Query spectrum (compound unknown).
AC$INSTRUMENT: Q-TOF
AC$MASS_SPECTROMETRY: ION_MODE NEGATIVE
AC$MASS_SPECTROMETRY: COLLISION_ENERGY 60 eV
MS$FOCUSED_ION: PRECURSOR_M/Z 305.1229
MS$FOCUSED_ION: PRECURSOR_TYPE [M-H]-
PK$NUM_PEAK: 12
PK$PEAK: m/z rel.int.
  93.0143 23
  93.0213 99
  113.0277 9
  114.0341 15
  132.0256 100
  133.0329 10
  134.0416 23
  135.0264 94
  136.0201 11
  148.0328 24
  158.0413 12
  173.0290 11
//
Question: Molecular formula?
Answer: C15H16F2N4O
Question: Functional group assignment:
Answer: amide, benzene ring, aryl fluoride
Question: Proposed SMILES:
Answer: CCn1nncc1C(=O)NC1(c2ccc(F)cc2F)CCC1
